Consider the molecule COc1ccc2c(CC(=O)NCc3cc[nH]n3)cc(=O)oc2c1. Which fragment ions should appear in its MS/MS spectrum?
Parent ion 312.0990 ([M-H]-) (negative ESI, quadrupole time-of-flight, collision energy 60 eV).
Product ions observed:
Major (above 30% of base peak) at m/z 132.021, 145.029, 146.037, 174.032.
Moderate (5-30%) at m/z 96.058, 117.034, 147.046.
Minor (below 5%) at m/z 116.027.
CCS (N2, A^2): 177.8
